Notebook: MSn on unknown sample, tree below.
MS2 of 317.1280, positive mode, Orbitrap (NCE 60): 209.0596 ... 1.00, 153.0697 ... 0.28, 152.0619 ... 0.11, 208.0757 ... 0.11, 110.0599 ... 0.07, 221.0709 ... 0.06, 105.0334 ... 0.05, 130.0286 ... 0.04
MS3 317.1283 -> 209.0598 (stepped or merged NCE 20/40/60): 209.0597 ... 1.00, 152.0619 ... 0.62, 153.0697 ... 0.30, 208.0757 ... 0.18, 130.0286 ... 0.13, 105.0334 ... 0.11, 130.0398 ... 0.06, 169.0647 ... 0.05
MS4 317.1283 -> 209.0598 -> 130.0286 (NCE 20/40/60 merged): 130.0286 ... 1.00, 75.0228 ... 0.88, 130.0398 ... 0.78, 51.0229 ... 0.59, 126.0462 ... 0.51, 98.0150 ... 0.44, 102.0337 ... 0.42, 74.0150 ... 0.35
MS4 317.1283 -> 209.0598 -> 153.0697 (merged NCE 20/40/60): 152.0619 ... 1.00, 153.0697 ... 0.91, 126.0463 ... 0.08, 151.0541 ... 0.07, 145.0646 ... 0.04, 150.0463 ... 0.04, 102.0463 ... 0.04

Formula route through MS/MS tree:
C20H17N2O2+ -(C6H8N2)-> C14H9O2+ -(C2O2)-> C12H9+
Question: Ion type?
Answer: [M+H]+
Question: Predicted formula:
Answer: C20H16N2O2
Question: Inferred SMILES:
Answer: O=C(NCc1cccnc1)c1ccccc1C(=O)c1ccccc1
